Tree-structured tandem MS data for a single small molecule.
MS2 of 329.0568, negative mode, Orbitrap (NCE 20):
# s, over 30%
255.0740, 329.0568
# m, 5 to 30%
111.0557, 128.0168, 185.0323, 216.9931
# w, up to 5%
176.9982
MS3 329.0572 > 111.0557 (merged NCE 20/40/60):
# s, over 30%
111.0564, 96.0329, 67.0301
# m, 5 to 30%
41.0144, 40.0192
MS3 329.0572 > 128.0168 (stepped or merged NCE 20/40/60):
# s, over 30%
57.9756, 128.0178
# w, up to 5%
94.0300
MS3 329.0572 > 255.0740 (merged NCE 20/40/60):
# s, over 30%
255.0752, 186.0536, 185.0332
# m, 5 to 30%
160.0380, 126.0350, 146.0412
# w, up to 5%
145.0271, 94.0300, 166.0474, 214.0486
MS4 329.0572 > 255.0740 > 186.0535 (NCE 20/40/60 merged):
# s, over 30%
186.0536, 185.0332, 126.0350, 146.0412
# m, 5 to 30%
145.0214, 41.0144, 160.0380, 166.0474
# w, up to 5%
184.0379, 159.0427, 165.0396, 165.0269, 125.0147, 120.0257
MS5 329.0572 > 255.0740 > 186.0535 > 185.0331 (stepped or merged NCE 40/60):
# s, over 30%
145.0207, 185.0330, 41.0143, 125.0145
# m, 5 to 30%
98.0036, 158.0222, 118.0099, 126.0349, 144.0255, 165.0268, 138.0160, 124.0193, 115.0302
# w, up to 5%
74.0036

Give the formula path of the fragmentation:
C14H12F3N2O2S- -(C9H6F3NO)-> C5H6NOS-
ADDUCT	[M-H]-
FORMULA	C14H13F3N2O2S
NAME	2-[(4,5-dimethyl-1,3-oxazol-2-yl)sulfanyl]-N-[3-(trifluoromethyl)phenyl]acetamide
SMILES	Cc1nc(SCC(=O)Nc2cccc(C(F)(F)F)c2)oc1C
